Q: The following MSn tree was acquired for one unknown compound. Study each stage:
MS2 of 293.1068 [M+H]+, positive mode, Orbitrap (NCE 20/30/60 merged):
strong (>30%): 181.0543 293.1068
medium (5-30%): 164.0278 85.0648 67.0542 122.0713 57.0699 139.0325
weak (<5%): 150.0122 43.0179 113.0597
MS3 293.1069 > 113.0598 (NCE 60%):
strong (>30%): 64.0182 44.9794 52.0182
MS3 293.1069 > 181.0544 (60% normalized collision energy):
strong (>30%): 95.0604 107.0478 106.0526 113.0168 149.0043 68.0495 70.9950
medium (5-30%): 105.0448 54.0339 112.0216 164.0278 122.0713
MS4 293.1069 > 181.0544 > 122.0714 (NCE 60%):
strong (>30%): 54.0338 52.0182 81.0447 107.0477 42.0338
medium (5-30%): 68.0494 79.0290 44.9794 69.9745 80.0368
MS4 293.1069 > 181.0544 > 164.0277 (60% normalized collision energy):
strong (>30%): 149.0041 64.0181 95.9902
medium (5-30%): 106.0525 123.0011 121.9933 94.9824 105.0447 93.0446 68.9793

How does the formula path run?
C13H17N4O2S+ -(C7H8N4S)-> C6H9O2+
C13H17N4O2S+ -(C6H8O2)-> C7H9N4S+ -(CHNS)-> C6H8N3+
C13H17N4O2S+ -(C6H8O2)-> C7H9N4S+ -(H3N)-> C7H6N3S+
1. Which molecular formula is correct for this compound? C13H16N4O2S
2. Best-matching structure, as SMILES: Cn1cc(-c2csc(NC(=O)C3CCOCC3)n2)cn1
